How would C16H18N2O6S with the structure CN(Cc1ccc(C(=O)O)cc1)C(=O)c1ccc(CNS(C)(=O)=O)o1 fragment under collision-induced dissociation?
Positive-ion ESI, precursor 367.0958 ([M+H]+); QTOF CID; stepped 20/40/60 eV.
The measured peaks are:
367.096 / 0.72 C16H19N2O6S+
349.085 / 0.92 C16H17N2O5S+
292.064 / 0.27 C14H14NO4S+
272.092 / 0.61 C15H14NO4+
260.092 / 0.29 C14H14NO4+
215.071 / 0.19
203.071 / 0.11
201.055 / 0.10
146.060 / 0.12 C9H8NO+
135.044 / 1.00 C8H7O2+
107.050 / 0.74 C7H7O+
81.034 / 0.50 C5H5O+
CCS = 185.8
